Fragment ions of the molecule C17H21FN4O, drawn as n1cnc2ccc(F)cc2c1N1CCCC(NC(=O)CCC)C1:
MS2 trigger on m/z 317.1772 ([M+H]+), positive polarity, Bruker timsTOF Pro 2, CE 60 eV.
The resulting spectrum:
**abundant (over 30%)** 84.081 [C5H10N+] / 147.036 [C8H4FN2+]
**less abundant (5 to 30%)** 82.066 [C5H8N+] / 120.025 / 149.051 [C8H6FN2+] / 154.123 [C9H16NO+] / 164.062 [C8H7FN3+] / 175.068 [C10H8FN2+] / 176.062 [C9H7FN3+] / 188.062 [C10H7FN3+] / 202.078 [C11H9FN3+] / 230.109 [C13H13FN3+]
Ion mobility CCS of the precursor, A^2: 173.8
